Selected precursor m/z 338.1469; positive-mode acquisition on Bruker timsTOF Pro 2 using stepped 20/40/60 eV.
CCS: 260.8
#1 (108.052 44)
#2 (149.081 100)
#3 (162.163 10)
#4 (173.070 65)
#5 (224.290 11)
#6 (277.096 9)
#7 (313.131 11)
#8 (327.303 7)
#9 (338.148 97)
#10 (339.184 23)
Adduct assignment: [M+Na]+. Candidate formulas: C17H21N3O3 (-1.9 ppm), C10H26FN5OS2 (+4.4 ppm), C10H27ClN5O2P (-4.5 ppm), C12H24F3N3OS (-4.9 ppm), C15H20F3N3O (+5.8 ppm); 34 CHNOPSFCl formulas within 10 ppm. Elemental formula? C17H21N3O3. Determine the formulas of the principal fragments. 277.096 C15H14N2NaO2+, 173.070 C10H9N2O+, 149.081 C7H12NNaO+. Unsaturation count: 9. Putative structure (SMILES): CNC(=O)C1CCCN(C(=O)CN2Cc3ccccc3C2=O)C1.
